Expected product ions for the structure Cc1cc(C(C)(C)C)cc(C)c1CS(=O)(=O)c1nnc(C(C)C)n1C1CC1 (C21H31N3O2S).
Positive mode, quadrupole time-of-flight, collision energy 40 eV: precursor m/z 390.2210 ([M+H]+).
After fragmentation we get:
**big peaks (30-100%)** 175.149 [C13H19+] 270.197 326.259
**mid-size peaks (5-30%)** 119.086 [C9H11+] 124.088 [C6H10N3+] 133.102 152.119 [C8H14N3+] 160.125 [C12H16+] 228.150 229.156 284.211
**small peaks (0-5%)** 164.118
